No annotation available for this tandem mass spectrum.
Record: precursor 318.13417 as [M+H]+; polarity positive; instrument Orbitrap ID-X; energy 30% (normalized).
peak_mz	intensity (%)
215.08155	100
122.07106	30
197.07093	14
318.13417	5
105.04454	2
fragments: 197.07093 C12H9N2O+; 122.07106 C6H8N3+
formula: C18H15N5O
groups: amide; benzene ring; pyridine; pyrazole
smiles: c12ccccc1-c1n[nH]c(C(=O)NN=Cc3cccnc3)c1CC2
